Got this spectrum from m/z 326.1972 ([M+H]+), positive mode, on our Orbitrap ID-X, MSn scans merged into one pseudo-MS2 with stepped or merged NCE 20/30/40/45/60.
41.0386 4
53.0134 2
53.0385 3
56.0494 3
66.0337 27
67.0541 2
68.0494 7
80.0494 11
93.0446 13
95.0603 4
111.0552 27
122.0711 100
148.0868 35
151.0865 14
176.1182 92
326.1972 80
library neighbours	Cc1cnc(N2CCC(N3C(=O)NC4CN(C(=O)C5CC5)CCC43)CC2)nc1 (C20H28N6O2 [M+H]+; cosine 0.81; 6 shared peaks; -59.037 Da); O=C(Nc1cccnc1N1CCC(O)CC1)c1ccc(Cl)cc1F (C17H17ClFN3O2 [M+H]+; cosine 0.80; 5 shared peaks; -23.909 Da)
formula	C18H23N5O
fragments	176.1182 C10H14N3+, 151.0865 C8H11N2O+, 148.0868 C8H10N3+, 122.0711 C6H8N3+, 95.0603 C5H7N2+, 93.0446 C5H5N2+, 80.0494 C5H6N+, 68.0494 C4H6N+
smiles	Cc1ccnc(N2CCC(n3nc4c(cc3=O)CCCC4)CC2)n1
